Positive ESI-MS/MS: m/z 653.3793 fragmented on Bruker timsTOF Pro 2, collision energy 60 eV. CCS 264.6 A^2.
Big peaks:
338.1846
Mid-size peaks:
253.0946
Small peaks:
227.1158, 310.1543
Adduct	[2M+Na]+
Formula	C18H25N3O2
Fragments	338.1846 C18H25N3NaO2+; 253.0946 C13H14N2NaO2+; 227.1158 C12H16N2NaO+
Groups	lactam, urea, benzene ring
Smiles	O=C(NCC1CCC1)NC(CN1CCCC1=O)c1ccccc1
Name	3-(cyclobutylmethyl)-1-[2-(2-oxopyrrolidin-1-yl)-1-phenylethyl]urea
